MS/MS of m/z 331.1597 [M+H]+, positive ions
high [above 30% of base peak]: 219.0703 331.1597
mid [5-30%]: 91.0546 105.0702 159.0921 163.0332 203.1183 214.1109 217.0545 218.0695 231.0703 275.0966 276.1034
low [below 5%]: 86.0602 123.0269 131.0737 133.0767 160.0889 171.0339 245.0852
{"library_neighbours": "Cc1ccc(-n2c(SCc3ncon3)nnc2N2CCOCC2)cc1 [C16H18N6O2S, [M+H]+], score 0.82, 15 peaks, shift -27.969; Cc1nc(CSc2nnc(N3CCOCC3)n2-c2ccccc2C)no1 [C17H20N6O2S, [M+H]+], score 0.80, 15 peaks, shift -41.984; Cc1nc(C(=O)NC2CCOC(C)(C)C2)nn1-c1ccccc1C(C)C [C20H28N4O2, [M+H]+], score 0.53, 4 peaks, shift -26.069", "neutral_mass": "330.1514", "formula": "C17H22N4OS", "groups": "thioether, benzene ring, morpholine", "smiles": "C=C(C)CSc1nnc(N2CCOCC2)n1-c1cccc(C)c1", "instrument": "Bruker timsTOF Pro 2", "collision_energy": "20/40/60 eV combined", "ccs": "179.6"}
